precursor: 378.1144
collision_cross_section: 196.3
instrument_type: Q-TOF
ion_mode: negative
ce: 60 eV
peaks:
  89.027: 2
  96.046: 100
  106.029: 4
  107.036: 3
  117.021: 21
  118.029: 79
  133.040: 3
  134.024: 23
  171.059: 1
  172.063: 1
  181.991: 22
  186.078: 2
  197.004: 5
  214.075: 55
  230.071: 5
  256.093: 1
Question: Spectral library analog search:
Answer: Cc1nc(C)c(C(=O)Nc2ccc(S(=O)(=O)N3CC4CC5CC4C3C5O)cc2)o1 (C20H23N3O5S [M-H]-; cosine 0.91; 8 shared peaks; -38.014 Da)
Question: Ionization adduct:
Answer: [M-H]-
Question: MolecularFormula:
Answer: C17H21N3O5S
Question: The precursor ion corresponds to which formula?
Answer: C17H20N3O5S-
Question: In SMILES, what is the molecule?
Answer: Cc1nc(C)c(C(=O)Nc2ccc(S(=O)(=O)N3CCCC(O)C3)cc2)o1
